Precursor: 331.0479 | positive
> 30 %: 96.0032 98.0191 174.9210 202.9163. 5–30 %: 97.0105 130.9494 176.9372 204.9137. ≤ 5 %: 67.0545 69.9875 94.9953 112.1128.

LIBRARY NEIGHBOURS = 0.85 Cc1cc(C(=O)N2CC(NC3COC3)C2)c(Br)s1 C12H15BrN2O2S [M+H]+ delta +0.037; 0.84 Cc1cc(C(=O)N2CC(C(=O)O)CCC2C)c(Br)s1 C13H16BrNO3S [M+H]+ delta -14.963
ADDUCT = [M+H]+
FORMULA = C13H19BrN2OS
SMILES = Cc1cc(C(=O)NC2CCCC2N(C)C)c(Br)s1
INSTRUMENT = Bruker timsTOF Pro 2
COLLISION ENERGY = 60 eV
CCS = 167.7
